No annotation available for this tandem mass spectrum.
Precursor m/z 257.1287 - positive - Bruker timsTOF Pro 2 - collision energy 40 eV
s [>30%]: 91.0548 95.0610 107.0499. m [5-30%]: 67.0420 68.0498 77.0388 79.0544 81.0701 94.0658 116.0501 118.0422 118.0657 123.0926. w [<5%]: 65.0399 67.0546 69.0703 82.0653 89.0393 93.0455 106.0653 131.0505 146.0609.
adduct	[M+H-H2O]+
neutral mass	274.1317
precursor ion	C15H17N2O2+
fragments	107.0499 C7H7O+; 95.0610 C5H7N2+; 91.0548 C7H7+
diagnostic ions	91.0548 = benzyl/tropylium; 77.0388 = phenyl
formula	C15H18N2O3
rdbe	8
groups	alcohol; benzene ring
smiles	OCc1ccccc1OCc1nc(C2CCCC2)no1
